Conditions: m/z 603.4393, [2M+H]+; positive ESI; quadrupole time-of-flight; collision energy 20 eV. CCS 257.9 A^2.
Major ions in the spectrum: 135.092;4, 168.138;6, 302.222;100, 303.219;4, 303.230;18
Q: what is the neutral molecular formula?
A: C18H27N3O
Q: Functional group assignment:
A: amide; pyrazole
Q: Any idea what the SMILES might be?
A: CC(C)=CC1C(C(=O)NC2CCCc3c2cnn3C)C1(C)C
